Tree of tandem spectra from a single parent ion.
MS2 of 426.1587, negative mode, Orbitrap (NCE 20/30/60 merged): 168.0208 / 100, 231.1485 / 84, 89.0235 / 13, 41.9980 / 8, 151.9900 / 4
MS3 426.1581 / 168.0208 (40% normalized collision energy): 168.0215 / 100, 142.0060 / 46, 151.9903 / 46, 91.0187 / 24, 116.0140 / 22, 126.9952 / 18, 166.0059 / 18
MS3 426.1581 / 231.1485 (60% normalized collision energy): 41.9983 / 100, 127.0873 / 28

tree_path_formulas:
C23H25ClN3O3-, minus C9H6ClNO2 gives C14H19N2O-
Question: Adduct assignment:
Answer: [M-H]-
Question: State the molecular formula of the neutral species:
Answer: C23H26ClN3O3
Question: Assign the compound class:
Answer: Organoheterocyclic compounds > Benzoxazines
Question: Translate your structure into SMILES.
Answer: CC(NC(=O)C1CCN(C(=O)N2CCOc3ccc(Cl)cc32)CC1)c1ccccc1
Question: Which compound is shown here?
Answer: 1-(6-CHLORO-3,4-DIHYDRO-2H-1,4-BENZOXAZINE-4-CARBONYL)-N-(1-PHENYLETHYL)PIPERIDINE-4-CARBOXAMIDE
